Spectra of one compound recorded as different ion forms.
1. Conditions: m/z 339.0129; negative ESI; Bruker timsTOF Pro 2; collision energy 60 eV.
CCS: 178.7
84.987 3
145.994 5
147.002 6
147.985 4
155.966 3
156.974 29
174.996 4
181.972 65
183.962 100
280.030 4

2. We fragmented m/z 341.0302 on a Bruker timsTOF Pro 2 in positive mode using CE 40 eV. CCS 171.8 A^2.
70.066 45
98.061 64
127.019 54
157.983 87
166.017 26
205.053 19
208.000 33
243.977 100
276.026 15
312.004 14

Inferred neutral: 340.0202 from 339.0129 as [M-H]-; 340.0229 from 341.0302 as [M+H]+
Formula	C13H13ClN4OS2
Fragments	from the [M-H]- precursor, 183.962 C7H3ClNOS-; 174.996 C10H4ClO-; 155.966 C6H3ClNS-; 147.985 C7H2NOS-; 84.987 C2HN2S-
Smiles	O=C(Nc1ccc(Sc2nncs2)c(Cl)c1)C1CCNC1
Name	N-[3-chloro-4-(1,3,4-thiadiazol-2-ylsulfanyl)phenyl]pyrrolidine-3-carboxamide
